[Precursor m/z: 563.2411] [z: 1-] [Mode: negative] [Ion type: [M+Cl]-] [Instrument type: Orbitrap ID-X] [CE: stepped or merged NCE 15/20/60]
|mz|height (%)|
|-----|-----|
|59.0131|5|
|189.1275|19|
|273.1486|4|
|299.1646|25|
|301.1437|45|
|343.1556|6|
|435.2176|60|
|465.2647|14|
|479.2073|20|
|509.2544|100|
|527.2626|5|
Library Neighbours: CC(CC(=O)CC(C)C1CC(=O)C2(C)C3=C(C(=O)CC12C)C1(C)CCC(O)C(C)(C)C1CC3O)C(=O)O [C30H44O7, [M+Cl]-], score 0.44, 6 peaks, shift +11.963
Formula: C30H40O8
Fragments: 509.2544 C30H37O7-; 479.2073 C28H31O7-; 435.2176 C27H31O5-; 301.1437 C18H21O4-; 299.1646 C19H23O3-
Class: Lipids and lipid-like molecules / Steroids and steroid derivatives
Smiles: CC(CC(=O)CC(C)C1CC(=O)C2(C)C3=C(C(=O)C(O)C12C)C1(C)CCC(=O)C(C)(C)C1CC3=O)C(=O)O
Name: Deacetyl ganoderic acid F
